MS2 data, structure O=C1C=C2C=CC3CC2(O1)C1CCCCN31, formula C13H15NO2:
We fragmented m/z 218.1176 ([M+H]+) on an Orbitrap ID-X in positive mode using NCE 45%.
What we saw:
# dominant, > 30 %
84.0804 [C5H10N+]
# intermediate, 5–30 %
56.0492 [C3H6N+]	82.0648 [C5H8N+]	218.1178 [C13H16NO2+]
